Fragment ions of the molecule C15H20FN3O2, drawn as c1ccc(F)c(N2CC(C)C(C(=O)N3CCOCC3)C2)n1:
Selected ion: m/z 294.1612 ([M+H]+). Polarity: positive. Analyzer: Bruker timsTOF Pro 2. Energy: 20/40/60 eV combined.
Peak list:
207.0934:100 294.1621:99 189.0827:42 179.0983:26 125.0515:15 96.0250:14 162.0708:8 174.0593:5 137.0523:5 123.0359:4 164.0749:4 113.0515:4 169.0763:4 163.0683:4 148.0559:3 88.0764:3
CCS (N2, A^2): 164.5
